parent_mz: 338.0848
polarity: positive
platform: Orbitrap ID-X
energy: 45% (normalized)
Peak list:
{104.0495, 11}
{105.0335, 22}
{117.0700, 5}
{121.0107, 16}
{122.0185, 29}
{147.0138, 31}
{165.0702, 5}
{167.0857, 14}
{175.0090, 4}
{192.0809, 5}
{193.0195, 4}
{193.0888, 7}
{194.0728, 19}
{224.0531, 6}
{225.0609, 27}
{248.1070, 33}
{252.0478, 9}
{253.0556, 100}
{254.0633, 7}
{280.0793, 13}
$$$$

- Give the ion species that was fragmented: [M+H]+
- Which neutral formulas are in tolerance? C11H17ClFN5O2S (-0.1 ppm), C19H15NO3S (+0.8 ppm), C10H19Cl2F2N3O3 (+1.1 ppm), C14H10F3N5O2 (-3.4 ppm); 42 CHNOPSFCl formulas within 5 ppm
- What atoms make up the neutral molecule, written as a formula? C19H15NO3S
- Precursor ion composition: C19H16NO3S+
- Which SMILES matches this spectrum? c1(-c2oc(SC3CCOC3=O)nc2-c2ccccc2)ccccc1
